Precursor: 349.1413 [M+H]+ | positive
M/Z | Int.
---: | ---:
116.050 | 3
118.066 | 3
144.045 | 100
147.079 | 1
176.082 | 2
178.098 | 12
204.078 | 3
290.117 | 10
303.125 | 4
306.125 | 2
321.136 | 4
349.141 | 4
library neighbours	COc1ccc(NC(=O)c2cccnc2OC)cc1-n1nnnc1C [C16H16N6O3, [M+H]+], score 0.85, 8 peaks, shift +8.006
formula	C18H16N6O2
fragments	144.045 C9H6NO+; 118.066 C8H8N+; 116.050 C8H6N+
smiles	COc1ccc(NC(=O)c2ccc3cc[nH]c3c2)cc1-n1nnnc1C
instrument	Bruker timsTOF Pro 2
collision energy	20 eV
ccs	193.2
